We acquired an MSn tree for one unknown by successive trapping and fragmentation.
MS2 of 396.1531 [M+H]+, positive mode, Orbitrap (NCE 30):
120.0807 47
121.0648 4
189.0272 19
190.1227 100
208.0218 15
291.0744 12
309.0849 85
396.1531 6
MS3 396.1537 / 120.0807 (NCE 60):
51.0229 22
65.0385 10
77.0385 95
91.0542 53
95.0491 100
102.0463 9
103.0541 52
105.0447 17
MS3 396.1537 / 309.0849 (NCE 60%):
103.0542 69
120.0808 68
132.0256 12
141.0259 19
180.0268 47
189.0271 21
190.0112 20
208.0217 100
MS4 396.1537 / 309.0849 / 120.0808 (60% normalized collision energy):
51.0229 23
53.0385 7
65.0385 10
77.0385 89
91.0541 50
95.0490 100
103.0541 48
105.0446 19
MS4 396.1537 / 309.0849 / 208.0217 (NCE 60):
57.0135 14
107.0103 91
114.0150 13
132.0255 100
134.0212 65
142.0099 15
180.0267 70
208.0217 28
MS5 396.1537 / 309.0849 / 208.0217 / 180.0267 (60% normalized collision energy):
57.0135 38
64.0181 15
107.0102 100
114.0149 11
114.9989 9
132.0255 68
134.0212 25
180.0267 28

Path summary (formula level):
C19H21F3N3O3+, minus C11H11F3N2O3 gives C8H10N+
C19H21F3N3O3+, minus C4H9NO gives C15H12F3N2O2+, minus C7H2F3NO2 gives C8H10N+
{"formula": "C19H20F3N3O3", "smiles": "O=C(NC(CN1CCOCC1)c1ccccc1)c1cc(C(F)(F)F)c[nH]c1=O"}
